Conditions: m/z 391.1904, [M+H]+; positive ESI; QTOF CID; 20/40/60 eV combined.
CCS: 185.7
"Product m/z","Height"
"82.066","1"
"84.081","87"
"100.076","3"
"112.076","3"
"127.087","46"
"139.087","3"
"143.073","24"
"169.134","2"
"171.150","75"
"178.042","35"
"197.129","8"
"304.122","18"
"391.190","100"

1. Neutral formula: C20H27ClN4O2
2. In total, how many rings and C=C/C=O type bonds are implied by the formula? 9
3. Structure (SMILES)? O=C(NCCc1c[nH]c2cc(Cl)ccc12)N1CCCC1CN1CCOCC1
